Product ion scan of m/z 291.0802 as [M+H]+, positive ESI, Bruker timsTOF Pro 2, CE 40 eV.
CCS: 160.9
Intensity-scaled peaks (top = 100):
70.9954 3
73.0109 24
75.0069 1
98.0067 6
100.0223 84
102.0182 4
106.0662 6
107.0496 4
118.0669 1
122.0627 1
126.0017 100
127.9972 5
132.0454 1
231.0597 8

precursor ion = C14H15N2O3S+
fragments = 231.0597 C12H11N2OS+; 126.0017 C5H4NOS+; 106.0662 C7H8N+; 100.0223 C4H6NS+; 98.0067 C4H4NS+
formula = C14H14N2O3S
smiles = Cc1ncsc1C(=O)Nc1ccc(CCC(=O)O)cc1
